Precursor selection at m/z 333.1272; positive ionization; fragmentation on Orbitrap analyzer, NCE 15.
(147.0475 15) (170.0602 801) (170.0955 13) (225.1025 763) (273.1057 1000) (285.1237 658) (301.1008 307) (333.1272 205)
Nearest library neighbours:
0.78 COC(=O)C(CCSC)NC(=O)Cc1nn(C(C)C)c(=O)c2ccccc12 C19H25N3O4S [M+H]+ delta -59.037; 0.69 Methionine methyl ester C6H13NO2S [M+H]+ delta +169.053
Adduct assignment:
[M+H]+
Exact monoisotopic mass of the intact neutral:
332.1195
Composition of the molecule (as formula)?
C17H20N2O3S
Which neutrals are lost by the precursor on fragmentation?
CH4O (methanol) to 301.1008; CH4S (methanethiol) to 285.1237
Note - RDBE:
9
What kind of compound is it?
Amino acids, peptides, and analogues
Give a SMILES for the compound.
COC(=O)C(CCSC)NC(=O)c1cccc(-n2cccc2)c1
